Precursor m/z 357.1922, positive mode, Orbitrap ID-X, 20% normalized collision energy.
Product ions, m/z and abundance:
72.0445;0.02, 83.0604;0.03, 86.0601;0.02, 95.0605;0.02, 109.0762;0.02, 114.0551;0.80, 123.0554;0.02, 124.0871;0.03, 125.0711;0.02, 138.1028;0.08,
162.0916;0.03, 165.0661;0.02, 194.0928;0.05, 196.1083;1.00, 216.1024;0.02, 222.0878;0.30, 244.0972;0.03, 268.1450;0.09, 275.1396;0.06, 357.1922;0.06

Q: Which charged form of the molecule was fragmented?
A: [M+H]+
Q: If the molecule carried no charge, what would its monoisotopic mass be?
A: 356.1848
Q: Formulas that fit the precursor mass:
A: C19H24N4O3 (+0.2 ppm), C14H27F3N4OS (-2.4 ppm), C13H30Cl2N6O (-2.5 ppm); 26 CHNOPSFCl formulas within 5 ppm
Q: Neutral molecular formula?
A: C19H24N4O3
Q: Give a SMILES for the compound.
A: CCc1cc(NC(=O)C2OCC(=O)N(C)C2c2cnn(C)c2)ccc1C
